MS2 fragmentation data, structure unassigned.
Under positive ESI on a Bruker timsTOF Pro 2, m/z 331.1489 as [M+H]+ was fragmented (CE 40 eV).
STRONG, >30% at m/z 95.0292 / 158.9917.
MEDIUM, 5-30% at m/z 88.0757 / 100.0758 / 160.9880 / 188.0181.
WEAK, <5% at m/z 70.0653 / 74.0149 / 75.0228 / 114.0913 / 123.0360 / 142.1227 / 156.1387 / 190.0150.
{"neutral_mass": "330.1413", "fragments": "188.0181 C7H7FNO2S+; 158.9917 C6H4FO2S+; 142.1227 C8H16NO+; 100.0758 C5H10NO+; 95.0292 C6H4F+; 88.0757 C4H10NO+; 70.0653 C4H8N+", "formula": "C15H23FN2O3S", "rdbe": "5", "groups": "tertiary amine; sulfonamide; benzene ring; morpholine; aryl fluoride", "smiles": "c1cc(F)cc(S(=O)(=O)NCC(C(C)C)N2CCOCC2)c1"}
